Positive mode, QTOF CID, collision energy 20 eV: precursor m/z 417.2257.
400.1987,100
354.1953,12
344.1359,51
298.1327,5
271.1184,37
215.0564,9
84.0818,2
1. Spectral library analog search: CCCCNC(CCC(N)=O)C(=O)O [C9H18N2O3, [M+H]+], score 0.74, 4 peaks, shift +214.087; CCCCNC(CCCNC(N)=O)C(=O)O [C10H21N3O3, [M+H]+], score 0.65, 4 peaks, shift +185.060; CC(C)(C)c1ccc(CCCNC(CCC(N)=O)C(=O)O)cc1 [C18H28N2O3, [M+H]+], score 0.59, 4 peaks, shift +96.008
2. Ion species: [M+NH4]+
3. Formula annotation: C20H25N5O4
4. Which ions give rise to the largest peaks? 400.1987 C20H26N5O4+, 354.1953 C19H24N5O2+, 344.1359 C16H18N5O4+, 271.1184 C14H15N4O2+, 215.0564 C10H7N4O2+
5. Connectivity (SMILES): CC(C)(C)n1cnc(C(=O)Nc2cccc(C(=O)N3CCCCC3C(=O)O)c2)n1
